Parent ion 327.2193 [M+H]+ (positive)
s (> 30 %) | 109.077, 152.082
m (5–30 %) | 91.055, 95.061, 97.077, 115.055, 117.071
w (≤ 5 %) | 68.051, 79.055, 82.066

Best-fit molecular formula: C19H26N4O. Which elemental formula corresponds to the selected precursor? C19H27N4O+. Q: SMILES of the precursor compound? Cc1cc(CNC(=O)N2CC(C)(C)CC2c2ccccc2)n(C)n1. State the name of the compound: N-[(1,3-dimethyl-1H-pyrazol-5-yl)methyl]-4,4-dimethyl-2-phenylpyrrolidine-1-carboxamide. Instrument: Bruker timsTOF Pro 2. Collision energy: 60 eV.
